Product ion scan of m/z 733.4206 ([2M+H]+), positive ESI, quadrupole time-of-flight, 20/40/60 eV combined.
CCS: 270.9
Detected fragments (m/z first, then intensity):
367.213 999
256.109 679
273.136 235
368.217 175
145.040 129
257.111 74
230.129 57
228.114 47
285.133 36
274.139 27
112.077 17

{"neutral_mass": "366.2056", "formula": "C21H26N4O2", "fragments": "367.213 C21H27N4O2+; 273.136 C14H17N4O2+; 256.109 C14H14N3O2+; 230.129 C13H16N3O+; 145.040 C8H5N2O+", "smiles": "O=C(NCCC1=CCCC1)N1CCC(c2nc(-c3ccccc3)no2)CC1"}
